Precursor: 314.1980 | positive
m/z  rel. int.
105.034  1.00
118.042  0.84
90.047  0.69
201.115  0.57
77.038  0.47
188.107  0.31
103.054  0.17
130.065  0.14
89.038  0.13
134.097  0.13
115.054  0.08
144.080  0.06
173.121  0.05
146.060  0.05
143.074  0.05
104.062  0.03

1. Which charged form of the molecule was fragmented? [M+H]+
2. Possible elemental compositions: C17H23N5O (+1.5 ppm), C13H28FNO6 (+2.1 ppm), C17H31NS2 (+3.0 ppm), C14H29F2NO2S (+6.4 ppm); 17 CHNOPSFCl formulas within 10 ppm
3. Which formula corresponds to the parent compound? C17H23N5O
4. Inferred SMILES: C1CCC(Cn2ccnn2)N1C(=O)c1ccc(CN(C)C)cc1
5. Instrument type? Bruker timsTOF Pro 2
6. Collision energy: 60 eV
7. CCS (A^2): 170.3
